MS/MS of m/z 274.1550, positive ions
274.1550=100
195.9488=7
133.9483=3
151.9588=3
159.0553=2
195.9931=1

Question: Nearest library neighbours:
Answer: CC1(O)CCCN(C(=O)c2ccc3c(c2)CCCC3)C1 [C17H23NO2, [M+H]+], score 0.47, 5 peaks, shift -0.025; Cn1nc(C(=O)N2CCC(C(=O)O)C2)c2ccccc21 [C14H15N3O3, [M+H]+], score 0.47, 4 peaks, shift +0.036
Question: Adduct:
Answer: [M+H]+
Question: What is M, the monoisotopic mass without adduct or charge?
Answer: 273.1477
Question: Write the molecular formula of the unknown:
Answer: C15H19N3O2
Question: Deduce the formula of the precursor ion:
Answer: C15H20N3O2+
Question: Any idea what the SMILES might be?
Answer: CCC1COCCN1C(=O)c1ccc2c(c1)ncn2C
Question: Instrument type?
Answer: Orbitrap ID-X
Question: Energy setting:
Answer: 20% (normalized)
